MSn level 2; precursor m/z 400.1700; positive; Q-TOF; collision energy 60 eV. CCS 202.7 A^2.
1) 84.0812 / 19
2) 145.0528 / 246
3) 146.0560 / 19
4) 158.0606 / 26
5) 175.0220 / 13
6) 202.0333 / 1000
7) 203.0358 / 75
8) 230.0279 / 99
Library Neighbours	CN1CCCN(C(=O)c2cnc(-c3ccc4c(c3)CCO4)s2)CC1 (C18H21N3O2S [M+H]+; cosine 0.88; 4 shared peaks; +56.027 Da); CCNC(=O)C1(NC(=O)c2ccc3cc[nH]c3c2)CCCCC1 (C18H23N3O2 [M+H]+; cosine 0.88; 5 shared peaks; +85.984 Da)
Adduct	[M+H]+
Candidate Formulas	C21H25N3O3S (+2.7 ppm), C11H23F2N9O3S (+3.7 ppm), C15H26N7O2PS (+5.2 ppm), C16H23F2N7OS (-6.4 ppm), C20H24F3NO4 (-7.6 ppm); 109 CHNOPSFCl formulas within 10 ppm
Formula	C21H25N3O3S
Fragments	230.0279 C12H8NO2S+; 202.0333 C11H8NOS+
Smiles	c1(-c2ncc(C(=O)N3CCCCC3CC(=O)NCC)s2)ccc2c(c1)CCO2
